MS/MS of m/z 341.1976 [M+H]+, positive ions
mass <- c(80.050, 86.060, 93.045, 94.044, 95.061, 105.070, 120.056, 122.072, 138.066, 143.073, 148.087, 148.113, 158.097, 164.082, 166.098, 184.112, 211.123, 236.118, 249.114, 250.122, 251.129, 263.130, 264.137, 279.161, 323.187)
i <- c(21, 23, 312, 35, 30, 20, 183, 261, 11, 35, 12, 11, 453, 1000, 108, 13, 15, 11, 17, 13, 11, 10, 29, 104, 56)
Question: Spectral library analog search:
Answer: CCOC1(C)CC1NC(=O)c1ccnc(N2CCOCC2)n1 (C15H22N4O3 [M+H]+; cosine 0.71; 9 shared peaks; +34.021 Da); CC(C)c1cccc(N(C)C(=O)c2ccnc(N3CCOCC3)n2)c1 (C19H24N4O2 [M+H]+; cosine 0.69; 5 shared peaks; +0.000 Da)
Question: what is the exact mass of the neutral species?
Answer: 340.1899
Question: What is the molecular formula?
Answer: C19H24N4O2
Question: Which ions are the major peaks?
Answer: 166.098 C8H12N3O+; 164.082 C8H10N3O+; 158.097 C11H12N+; 122.072 C6H8N3+; 120.056 C6H6N3+
Question: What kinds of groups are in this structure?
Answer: amide, benzene ring, morpholine, pyrimidine
Question: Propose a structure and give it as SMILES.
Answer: CCc1ccc(CC)c(NC(=O)c2ccnc(N3CCOCC3)n2)c1
Question: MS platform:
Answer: Bruker timsTOF Pro 2
Question: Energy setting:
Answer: 40 eV
Question: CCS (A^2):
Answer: 191.4
